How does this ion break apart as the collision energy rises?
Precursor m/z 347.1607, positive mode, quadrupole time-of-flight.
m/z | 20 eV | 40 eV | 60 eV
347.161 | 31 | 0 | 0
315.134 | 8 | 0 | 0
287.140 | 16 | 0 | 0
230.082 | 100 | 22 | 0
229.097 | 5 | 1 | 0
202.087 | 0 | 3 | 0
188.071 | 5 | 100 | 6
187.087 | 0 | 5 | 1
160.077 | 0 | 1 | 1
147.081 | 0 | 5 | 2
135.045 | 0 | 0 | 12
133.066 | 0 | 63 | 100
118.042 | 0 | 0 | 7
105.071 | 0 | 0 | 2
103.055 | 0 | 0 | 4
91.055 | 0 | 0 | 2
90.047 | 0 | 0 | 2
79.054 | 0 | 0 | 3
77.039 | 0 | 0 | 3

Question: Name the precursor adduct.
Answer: [M+H]+
Question: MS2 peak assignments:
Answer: 287.140 C16H19N2O3+; 230.082 C13H12NO3+; 188.071 C11H10NO2+
Question: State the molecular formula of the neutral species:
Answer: C18H22N2O5
Question: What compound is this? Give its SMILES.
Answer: COC(=O)C(C)(C)NC(=O)CCc1ncc(-c2ccc(OC)cc2)o1
Question: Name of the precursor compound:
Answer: methyl 2-{3-[5-(4-methoxyphenyl)-1,3-oxazol-2-yl]propanamido}-2-methylpropanoate
